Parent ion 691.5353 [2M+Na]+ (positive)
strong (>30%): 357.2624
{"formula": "C19H34N4O", "fragments": "357.2624 C19H34N4NaO+", "rdbe": "5", "instrument": "Bruker timsTOF Pro 2", "collision_energy": "20/40/60 eV combined", "ccs": "289.5"}
